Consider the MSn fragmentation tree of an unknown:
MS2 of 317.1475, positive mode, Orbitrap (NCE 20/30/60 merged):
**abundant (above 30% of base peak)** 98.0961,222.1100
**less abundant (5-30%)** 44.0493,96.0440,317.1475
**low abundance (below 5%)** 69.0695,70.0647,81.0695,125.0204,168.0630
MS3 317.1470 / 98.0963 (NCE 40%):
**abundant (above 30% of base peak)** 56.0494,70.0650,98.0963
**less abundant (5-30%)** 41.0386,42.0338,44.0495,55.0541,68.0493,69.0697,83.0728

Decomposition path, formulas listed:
C15H20F3N2O2+, minus C9H8F3NO2 gives C6H12N+
1. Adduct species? [M+H]+
2. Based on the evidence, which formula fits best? C15H19F3N2O2
3. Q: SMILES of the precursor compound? C(CC(=O)N1CCCC(COc2ccncc2)C1)C(F)(F)F
